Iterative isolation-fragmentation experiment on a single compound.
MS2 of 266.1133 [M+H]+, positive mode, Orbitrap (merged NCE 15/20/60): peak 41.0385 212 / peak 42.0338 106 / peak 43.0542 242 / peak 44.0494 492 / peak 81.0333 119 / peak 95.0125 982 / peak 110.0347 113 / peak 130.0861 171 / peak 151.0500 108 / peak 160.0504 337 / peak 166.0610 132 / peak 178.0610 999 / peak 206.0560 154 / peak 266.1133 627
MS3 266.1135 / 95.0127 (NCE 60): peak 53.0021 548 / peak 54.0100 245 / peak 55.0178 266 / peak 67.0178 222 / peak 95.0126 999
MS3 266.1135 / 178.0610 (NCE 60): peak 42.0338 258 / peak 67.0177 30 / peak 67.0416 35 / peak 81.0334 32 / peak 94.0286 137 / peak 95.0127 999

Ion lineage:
C12H16N3O4+, minus C7H13N3O2 gives C5H3O2+
C12H16N3O4+, minus C4H8O2 gives C8H8N3O2+
What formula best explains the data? C12H15N3O4. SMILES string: CCCOCC(=O)NCc1noc(-c2ccco2)n1.
